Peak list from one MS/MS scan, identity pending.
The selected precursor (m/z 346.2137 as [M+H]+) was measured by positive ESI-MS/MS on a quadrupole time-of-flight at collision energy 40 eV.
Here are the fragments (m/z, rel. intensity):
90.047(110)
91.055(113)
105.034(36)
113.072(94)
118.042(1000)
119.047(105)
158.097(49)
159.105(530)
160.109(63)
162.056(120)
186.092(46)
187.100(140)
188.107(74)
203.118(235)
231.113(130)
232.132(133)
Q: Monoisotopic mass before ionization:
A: 345.2052
Q: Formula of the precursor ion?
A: C19H28N3O3+
Q: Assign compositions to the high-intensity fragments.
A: 232.132 C14H18NO2+, 231.113 C13H15N2O2+, 203.118 C12H15N2O+, 187.100 C12H13NO+, 159.105 C11H13N+
Q: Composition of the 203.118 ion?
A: C12H15N2O+
Q: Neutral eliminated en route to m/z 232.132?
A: C5H10N2O
Q: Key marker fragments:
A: 105.034 = benzoyl; 91.055 = benzyl/tropylium
Q: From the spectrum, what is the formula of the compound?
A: C19H27N3O3
Q: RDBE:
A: 8
Q: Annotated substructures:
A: amide, tertiary amine, benzene ring, morpholine, pyrrolidine
Q: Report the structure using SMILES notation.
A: CC1CN(Cc2ccc(C(=O)N3CCCC3C(N)=O)cc2)CC(C)O1
Q: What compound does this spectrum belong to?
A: 1-{4-[(2,6-dimethylmorpholin-4-yl)methyl]benzoyl}pyrrolidine-2-carboxamide
